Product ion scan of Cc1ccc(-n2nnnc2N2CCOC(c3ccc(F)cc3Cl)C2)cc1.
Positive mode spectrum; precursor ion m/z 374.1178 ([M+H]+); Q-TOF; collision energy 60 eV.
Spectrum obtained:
m/z  intensité  attribution
77.039  250
79.055  174
91.055  352  C7H7+
104.050  158
106.066  291
118.055  361
131.061  585
132.069  398
133.074  406
143.006  176  C7H5ClF+
146.072  1000
158.072  156
172.088  138
239.098  208
251.087  267
264.094  155
266.109  300
